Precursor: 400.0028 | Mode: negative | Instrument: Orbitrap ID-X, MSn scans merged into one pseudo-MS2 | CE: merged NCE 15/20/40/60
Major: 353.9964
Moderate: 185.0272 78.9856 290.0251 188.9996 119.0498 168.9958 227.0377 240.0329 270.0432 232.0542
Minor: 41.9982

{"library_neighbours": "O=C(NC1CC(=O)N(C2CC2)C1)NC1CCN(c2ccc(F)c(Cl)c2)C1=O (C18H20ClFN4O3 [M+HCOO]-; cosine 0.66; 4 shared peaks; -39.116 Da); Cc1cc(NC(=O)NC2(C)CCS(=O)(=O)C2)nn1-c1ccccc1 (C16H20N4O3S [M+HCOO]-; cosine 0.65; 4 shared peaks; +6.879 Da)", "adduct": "[M+HCOO]-", "candidate_formulas": "C11H15ClNO6PS (-0.1 ppm), C12H15Cl2NO5S (-0.6 ppm), C14H6ClN7OS (+0.8 ppm), C13H6N7O2PS (+1.3 ppm), C11H4ClF6N5 (-3.8 ppm); 62 CHNOPSFCl formulas within 5 ppm", "formula": "C12H15Cl2NO5S", "fragments": "353.9964 C12H14Cl2NO5S-, 185.0272 C8H9O3S-, 78.9856 CH3O2S-", "neutral_losses": "CH2O2 (formic acid from the adduct) to 353.9964", "diagnostic_ions": "41.9982 = cyanate", "class": "Benzenesulfonyl compounds", "name": "thiamphenicol", "smiles": "CS(=O)(=O)c1ccc(C(O)C(CO)NC(=O)C(Cl)Cl)cc1"}
